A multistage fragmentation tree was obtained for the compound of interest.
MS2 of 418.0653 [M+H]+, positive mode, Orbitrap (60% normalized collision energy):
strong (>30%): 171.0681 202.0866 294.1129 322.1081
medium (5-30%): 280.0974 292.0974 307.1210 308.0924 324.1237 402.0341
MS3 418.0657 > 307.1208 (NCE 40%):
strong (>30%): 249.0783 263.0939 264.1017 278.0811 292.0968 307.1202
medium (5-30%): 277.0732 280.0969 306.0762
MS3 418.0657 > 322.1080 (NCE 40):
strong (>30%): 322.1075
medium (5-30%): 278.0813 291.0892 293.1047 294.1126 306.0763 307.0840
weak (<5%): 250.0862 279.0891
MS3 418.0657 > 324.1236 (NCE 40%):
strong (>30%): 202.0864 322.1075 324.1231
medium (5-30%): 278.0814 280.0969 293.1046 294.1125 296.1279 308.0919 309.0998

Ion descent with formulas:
C20H21BrNO4+ -(CH4BrO)-> C19H17NO3+
C20H21BrNO4+ -(CH5Br)-> C19H16NO4+
C20H21BrNO4+ -(CH3Br)-> C19H18NO4+
Composition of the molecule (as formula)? C20H20BrNO4
Elucidated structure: COc1cc(Br)c(Cc2nccc3cc(OC)c(OC)cc23)cc1OC
